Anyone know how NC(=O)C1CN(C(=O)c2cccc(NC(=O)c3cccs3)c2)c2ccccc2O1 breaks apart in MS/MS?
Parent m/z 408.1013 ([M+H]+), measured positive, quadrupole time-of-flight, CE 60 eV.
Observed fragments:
[110.990, 1.00] <C5H3OS+>; [184.022, 0.09] <C11H6NS+>; [169.053, 0.08]; [170.060, 0.05];
[230.028, 0.05] <C12H8NO2S+>; [202.032, 0.05] <C11H8NOS+>; [174.038, 0.05] <C10H8NS+>; [112.986, 0.05];
[147.027, 0.04]; [201.025, 0.04] <C11H7NOS+>; [94.029, 0.04]; [130.065, 0.03];
[140.049, 0.03]
Collision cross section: 192.4
